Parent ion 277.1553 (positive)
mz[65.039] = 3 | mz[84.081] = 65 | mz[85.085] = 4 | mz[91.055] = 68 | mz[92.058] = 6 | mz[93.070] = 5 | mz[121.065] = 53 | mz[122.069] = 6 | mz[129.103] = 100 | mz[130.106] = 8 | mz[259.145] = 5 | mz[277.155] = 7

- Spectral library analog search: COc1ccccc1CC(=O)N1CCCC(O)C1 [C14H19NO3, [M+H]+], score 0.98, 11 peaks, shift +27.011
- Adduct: [M+H]+
- Which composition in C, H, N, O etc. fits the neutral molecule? C15H20N2O3
- Fragment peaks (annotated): 259.145 C15H19N2O2+, 129.103 C6H13N2O+, 121.065 C8H9O+, 91.055 C7H7+, 84.081 C5H10N+
- Determine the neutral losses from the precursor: H2O (water) to 259.145
- Deduced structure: COc1ccccc1CC(=O)NC1CCCCNC1=O
- Instrument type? Bruker timsTOF Pro 2
- CE: 20/40/60 eV combined
- Collision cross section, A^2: 165.4
